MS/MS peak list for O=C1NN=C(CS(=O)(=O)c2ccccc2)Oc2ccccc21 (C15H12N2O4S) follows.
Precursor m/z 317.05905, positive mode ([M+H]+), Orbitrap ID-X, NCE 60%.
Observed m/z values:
121.02801 999 C7H5O2+
176.05797 532 C9H8N2O2+
148.06271 114 C8H8N2O+
119.04865 75
91.05368 63
147.04361 56
108.04406 26 C6H6NO+
